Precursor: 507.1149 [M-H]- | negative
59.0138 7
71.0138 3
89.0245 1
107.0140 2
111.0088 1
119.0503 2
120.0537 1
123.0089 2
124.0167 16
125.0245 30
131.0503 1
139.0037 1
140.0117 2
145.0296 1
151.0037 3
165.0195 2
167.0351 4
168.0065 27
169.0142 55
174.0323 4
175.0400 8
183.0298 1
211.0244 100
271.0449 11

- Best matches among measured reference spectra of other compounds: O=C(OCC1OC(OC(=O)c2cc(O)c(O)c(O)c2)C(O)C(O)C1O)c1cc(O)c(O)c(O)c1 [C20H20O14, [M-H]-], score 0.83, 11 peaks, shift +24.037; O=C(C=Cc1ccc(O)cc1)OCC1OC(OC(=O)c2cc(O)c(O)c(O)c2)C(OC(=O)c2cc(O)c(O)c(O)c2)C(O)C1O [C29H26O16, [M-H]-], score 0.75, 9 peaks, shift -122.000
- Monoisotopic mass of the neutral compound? 508.1217
- Suggest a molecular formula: C23H24O13
- Compound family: Benzenoids > Benzene and substituted derivatives > Benzoic acids and derivatives
- Connectivity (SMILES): OC1C(OC2CCC(=O)c3c(O)ccc(O)c32)OC(COC(=O)c2cc(O)c(O)c(O)c2)C(O)C1O
- Instrument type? Orbitrap ID-X
- CE: NCE 60
